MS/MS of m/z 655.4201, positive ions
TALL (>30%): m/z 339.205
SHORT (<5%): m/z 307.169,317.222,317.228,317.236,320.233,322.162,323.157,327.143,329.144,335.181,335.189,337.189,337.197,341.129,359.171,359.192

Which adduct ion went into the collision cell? [2M+Na]+. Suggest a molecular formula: C19H28N2O2. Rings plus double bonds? 7. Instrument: Bruker timsTOF Pro 2. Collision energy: 40 eV. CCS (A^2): 245.9.
